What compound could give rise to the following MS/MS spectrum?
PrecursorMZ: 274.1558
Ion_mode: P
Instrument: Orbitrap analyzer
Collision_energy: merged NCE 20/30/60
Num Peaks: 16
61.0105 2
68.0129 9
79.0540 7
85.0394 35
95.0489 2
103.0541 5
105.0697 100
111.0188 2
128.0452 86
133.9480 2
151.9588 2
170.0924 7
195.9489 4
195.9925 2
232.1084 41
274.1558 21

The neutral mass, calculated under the [M+H]+ assumption, is 274.1558 - 1.0073 = 273.1485 Da.
My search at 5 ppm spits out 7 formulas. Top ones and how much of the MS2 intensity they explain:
C8H19N9S +0.4 ppm, 53%
C12H20FN3O3 -1.3 ppm, 81%
C15H19N3O2 +2.9 ppm, 96%
C15H19N3O2 was retained as the molecular formula: +2.9 ppm, RDBE 8, best fragment agreement.
Fragment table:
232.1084 C12H14N3O2+, loss of propene (C3H6)
170.0924 C7H12N3O2+, loss of C8H8
128.0452 C4H6N3O2+, loss of C11H14
105.0697 C8H9+, loss of C7H11N3O2
85.0394 C3H5N2O+, loss of C12H15NO
Candidate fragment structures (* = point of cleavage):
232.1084 *n1c(=O)cc(NC(C)c2ccccc2)[nH]c1=O
170.0924 *Nc1cc(=O)n(C(C)C)c(=O)[nH]1
128.0452 *Nc1cc(=O)n(*)c(=O)[nH]1
105.0697 *C(C)c1ccccc1
The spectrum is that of Mavacamten, C15H19N3O2, SMILES CC(Nc1cc(=O)n(C(C)C)c(=O)[nH]1)c1ccccc1.
